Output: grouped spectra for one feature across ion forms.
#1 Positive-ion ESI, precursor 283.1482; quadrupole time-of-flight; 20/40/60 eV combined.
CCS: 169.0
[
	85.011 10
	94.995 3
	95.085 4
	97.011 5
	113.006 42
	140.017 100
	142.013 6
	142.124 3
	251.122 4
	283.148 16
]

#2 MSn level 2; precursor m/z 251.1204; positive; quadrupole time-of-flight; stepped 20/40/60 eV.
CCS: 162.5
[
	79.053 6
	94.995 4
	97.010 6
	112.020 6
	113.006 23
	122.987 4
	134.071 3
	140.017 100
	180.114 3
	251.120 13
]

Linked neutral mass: 282.1409 from 283.1482 as [M+H]+; 282.1393 from 251.1204 as [M+H-CH3OH]+
FORMULA	C14H22N2O2S
FRAGMENTS	from the [M+H]+ precursor, 251.122 C13H19N2OS+; 140.017 C6H6NOS+; 113.006 C5H5OS+; 97.011 C5H5S+; 85.011 C4H5S+
SMILES	COC1CCCCCC1NCc1cc(C(N)=O)cs1
